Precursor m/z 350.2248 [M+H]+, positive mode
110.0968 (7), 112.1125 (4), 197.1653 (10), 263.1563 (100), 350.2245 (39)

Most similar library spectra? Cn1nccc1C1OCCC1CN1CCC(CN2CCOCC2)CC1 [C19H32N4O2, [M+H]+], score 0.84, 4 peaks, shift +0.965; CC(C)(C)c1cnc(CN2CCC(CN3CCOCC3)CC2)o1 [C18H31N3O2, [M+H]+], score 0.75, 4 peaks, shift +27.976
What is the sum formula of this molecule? C19H28FN3O2
Give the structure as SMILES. O=C(CCN1CCC(CN2CCOCC2)CC1)Nc1cccc(F)c1
Instrument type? Bruker timsTOF Pro 2
Which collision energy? 20 eV
Collision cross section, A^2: 195.8
